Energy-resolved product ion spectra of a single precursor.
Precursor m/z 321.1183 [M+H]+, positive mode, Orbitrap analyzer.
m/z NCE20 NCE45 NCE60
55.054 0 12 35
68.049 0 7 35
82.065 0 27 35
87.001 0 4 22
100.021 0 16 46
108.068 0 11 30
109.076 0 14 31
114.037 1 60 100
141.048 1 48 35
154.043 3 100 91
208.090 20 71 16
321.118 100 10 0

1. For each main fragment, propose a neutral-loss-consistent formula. 208.090 C10H14N3S+; 154.043 C6H8N3S+; 87.001 C2H3N2S+; 82.065 C5H8N+; 68.049 C4H6N+; 55.054 C4H7+
2. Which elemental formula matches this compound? C15H17FN4OS
3. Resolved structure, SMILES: c1cc(OCC2CCN(c3nc(C4CC4)ns3)C2)ncc1F
4. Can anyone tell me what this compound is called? 2-{[1-(3-cyclopropyl-1,2,4-thiadiazol-5-yl)pyrrolidin-3-yl]methoxy}-5-fluoropyridine
